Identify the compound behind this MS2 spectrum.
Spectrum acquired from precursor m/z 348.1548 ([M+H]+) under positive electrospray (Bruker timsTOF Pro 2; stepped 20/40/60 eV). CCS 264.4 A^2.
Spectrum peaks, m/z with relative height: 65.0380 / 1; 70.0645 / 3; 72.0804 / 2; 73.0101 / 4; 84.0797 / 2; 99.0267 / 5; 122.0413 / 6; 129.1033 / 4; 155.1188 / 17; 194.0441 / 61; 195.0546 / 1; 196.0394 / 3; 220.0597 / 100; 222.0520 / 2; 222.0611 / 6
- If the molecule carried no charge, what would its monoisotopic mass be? 347.1468
- Identify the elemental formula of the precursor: C18H23FN3OS+
- What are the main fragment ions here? 220.0597 C12H11FNS+; 194.0441 C10H9FNS+; 155.1188 C8H15N2O+; 129.1033 C6H13N2O+
- What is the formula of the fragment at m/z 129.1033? C6H13N2O+
- What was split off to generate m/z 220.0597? C6H12N2O
- Characteristic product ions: 70.0645 = pyrrolinium (proline/pyrrolidine immonium)
- Deduce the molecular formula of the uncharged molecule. C18H22FN3OS
- Anyone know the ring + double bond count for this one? 9
- Which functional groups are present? amide, secondary amine, benzene ring, pyrrolidine, thiazole, aryl fluoride
- Translate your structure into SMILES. Cc1nc(-c2ccc(F)cc2)sc1C(C)NCC(=O)N1CCCC1
